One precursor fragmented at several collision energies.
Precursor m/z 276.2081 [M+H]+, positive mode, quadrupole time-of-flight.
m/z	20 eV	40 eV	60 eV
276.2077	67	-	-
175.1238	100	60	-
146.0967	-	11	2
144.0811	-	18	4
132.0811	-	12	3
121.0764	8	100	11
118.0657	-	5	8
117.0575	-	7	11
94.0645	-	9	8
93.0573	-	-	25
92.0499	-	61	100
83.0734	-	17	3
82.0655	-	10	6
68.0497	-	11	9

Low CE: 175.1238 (C11H15N2+) most intense. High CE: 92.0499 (C6H6N+) most intense.
fragments	175.1238 C11H15N2+, 146.0967 C10H12N+, 144.0811 C10H10N+, 132.0811 C9H10N+, 121.0764 C7H9N2+, 117.0575 C8H7N+, 93.0573 C6H7N+, 92.0499 C6H6N+
formula	C16H25N3O
smiles	c1ccc(CN2CCC(NCC3CCCO3)CC2)nc1
